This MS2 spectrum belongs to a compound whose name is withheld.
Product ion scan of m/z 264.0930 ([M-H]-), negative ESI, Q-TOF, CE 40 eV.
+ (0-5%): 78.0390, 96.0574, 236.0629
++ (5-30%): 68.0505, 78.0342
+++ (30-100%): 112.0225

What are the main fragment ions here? 112.0225 C5H6NS-. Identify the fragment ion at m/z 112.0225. C5H6NS-. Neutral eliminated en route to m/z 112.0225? C6H8N4O. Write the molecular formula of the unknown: C11H15N5OS. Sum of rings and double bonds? 7. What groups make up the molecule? amide, thiazole. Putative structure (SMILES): CCn1nncc1C(=O)NCc1nc(C)c(C)s1.
